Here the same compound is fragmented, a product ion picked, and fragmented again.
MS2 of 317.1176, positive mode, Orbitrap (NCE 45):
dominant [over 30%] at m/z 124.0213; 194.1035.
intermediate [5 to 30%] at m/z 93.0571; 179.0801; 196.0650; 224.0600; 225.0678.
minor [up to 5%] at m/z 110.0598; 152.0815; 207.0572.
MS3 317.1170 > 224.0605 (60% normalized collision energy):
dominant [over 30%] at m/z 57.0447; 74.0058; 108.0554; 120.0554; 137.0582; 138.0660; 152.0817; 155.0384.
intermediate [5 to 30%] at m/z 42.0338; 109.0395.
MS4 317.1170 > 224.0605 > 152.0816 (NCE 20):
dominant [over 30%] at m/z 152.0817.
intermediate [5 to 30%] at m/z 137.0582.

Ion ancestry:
C14H17N6OS+ -(C6H7N)-> C8H10N5OS+
- Which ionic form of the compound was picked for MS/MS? [M+H]+
- Molecular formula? C14H16N6OS
- Deduced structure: COc1nn(C)cc1-c1nnc(SCc2ccccn2)n1C
